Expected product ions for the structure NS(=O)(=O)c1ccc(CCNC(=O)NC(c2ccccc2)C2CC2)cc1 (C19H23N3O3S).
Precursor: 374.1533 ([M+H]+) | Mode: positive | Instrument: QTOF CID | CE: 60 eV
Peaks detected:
# +++ over 30%
91.055 [C7H7+], 131.086 [C10H11+]
# ++ 5 to 30%
103.055 [C8H7+], 115.055 [C9H7+], 116.063 [C9H8+], 119.074 [C8H9N+], 129.071 [C10H9+]
# + up to 5%
106.065 [C7H8N+], 118.065 [C8H8N+], 128.063 [C10H8+], 148.113 [C10H14N+]
